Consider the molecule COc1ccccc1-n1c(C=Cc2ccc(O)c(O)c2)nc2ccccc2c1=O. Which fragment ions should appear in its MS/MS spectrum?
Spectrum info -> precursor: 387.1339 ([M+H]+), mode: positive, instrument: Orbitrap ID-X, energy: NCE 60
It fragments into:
- Strong (30-100%): 120.044 123.044 137.047 208.076 236.060 249.066 [C15H9N2O2+] 252.066 253.073 268.097
- Medium (5-30%): 190.065 221.071 [C14H9N2O+] 222.079 [C14H10N2O+] 225.079 226.063 234.079 [C15H10N2O+] 262.074 [C16H10N2O2+]
